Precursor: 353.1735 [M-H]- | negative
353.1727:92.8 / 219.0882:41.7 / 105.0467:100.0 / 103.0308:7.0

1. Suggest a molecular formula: C18H22N6O2
2. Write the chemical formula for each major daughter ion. 219.0882 C10H11N4O2-, 105.0467 C6H5N2-, 103.0308 C6H3N2-
3. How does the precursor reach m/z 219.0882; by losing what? C8H10N2
4. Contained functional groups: amide, nitrile, piperidine
5. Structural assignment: CCn1ccnc(N2CCC(NC(=O)c3cc(C#N)cn3C)CC2)c1=O
6. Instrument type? Bruker timsTOF Pro 2
7. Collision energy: 20 eV
8. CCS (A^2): 196.8
